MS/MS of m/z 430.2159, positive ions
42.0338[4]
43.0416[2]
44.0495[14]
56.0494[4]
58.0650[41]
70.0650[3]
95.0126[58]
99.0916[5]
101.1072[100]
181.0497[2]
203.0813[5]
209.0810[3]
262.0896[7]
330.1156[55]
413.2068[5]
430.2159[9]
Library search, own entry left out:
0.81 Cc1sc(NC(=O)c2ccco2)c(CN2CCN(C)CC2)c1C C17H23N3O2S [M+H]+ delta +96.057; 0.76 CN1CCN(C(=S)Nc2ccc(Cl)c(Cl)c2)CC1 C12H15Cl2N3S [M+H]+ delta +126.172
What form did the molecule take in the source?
[M+H]+
Monoisotopic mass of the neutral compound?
429.2086
Formula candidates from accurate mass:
C23H31N3O3S (0.0 ppm), C16H31N9OS2 (-1.6 ppm), C18H34F3N3OS2 (-2.1 ppm), C22H36ClNO3S (-4.2 ppm); 54 CHNOPSFCl formulas within 5 ppm
Formula:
C23H31N3O3S
Major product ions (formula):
330.1156 C18H20NO3S+; 101.1072 C5H13N2+; 95.0126 C5H3O2+
Unsaturation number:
10
Inferred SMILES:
CN1CCN(C(=O)c2c(NC(=O)c3ccco3)sc3c2CCC(C(C)(C)C)C3)CC1
Instrument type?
Orbitrap ID-X, MSn scans merged into one pseudo-MS2
CE:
merged NCE 20/30/40/60
